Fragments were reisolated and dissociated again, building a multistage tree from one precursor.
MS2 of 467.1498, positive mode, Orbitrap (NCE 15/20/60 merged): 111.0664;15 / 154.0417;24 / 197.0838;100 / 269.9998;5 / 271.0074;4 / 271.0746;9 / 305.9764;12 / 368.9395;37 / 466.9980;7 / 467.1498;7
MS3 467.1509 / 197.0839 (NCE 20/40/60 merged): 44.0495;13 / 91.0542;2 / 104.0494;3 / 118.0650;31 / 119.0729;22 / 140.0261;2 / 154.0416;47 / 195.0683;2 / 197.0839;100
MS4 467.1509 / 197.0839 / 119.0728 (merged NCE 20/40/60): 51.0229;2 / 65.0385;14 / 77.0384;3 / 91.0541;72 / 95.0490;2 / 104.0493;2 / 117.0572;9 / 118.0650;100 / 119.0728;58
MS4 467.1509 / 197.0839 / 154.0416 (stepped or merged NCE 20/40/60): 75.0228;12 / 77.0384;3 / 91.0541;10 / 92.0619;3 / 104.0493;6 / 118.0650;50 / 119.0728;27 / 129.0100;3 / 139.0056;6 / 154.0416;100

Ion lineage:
C21H28ClN4O4S+, minus C11H14N2O4S gives C10H14ClN2+, minus C2H5ClN gives C8H9N+
C21H28ClN4O4S+, minus C11H14N2O4S gives C10H14ClN2+, minus C2H5N gives C8H9ClN+
Q: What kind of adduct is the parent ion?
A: [M+H]+
Q: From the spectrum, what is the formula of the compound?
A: C21H27ClN4O4S
Q: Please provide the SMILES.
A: Cc1[nH]c(C(=O)N2CCN(c3cccc(Cl)c3)CC2)c(C)c1S(=O)(=O)N1CCOCC1
Q: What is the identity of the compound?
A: 4-({5-[4-(3-CHLOROPHENYL)PIPERAZINE-1-CARBONYL]-2,4-DIMETHYL-1H-PYRROL-3-YL}SULFONYL)MORPHOLINE
